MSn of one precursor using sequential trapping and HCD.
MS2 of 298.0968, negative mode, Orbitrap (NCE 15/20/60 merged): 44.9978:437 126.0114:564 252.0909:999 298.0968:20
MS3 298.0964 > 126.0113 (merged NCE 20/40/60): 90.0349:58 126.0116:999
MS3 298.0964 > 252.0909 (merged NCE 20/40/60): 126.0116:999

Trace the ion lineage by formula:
C13H17ClN3O3- -(C7H12N2O3)-> C6H5ClN-
C13H17ClN3O3- -(CH2O2)-> C12H15ClN3O-
Adduct: [M+HCOO]-
Formula: C12H16ClN3O
Smiles: O=C(Nc1cccc(Cl)c1)NC1CCNCC1
